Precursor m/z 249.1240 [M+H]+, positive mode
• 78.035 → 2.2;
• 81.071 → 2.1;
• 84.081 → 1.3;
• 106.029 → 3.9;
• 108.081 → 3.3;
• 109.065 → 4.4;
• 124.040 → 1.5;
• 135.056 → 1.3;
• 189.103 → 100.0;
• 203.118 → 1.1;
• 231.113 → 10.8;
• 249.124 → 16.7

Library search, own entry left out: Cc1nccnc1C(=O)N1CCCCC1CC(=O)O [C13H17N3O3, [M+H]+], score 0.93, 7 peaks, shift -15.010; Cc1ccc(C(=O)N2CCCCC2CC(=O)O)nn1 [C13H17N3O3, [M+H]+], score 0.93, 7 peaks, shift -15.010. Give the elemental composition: C13H16N2O3. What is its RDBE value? 7. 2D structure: c1ccnc(C(=O)N2CCCCC2CC(=O)O)c1. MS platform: Bruker timsTOF Pro 2. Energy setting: 20 eV. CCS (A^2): 152.7.
